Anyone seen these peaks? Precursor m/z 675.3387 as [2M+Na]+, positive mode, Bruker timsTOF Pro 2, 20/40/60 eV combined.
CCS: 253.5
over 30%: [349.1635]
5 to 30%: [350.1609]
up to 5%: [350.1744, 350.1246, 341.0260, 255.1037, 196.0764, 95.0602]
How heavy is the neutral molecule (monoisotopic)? 326.1743
Which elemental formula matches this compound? C18H22N4O2
Note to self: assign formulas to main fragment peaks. 349.1635 C18H22N4NaO2+
Does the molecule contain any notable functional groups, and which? amide; benzene ring; imidazole
Annotation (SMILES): C(C)(=O)N1CCc2ccccc2C1CC(=O)NCc1cncn1C
